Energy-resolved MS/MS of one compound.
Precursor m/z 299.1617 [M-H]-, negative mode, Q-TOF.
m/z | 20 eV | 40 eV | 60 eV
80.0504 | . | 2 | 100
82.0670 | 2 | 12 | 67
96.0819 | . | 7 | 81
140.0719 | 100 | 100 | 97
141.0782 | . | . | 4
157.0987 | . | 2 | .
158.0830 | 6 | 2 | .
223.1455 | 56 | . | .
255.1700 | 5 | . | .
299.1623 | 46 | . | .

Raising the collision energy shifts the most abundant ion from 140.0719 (C7H10NO2-) to 80.0504 (C5H6N-).
Write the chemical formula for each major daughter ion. 223.1455 C12H19N2O2-; 140.0719 C7H10NO2-; 96.0819 C6H10N-; 82.0670 C5H8N-; 80.0504 C5H6N-. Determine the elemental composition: C14H24N2O5. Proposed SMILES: COCC1(C(=O)O)CCCN1C(=O)CNC(=O)C(C)(C)C. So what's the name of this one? 1-[2-(2,2-dimethylpropanamido)acetyl]-2-(methoxymethyl)pyrrolidine-2-carboxylic acid.
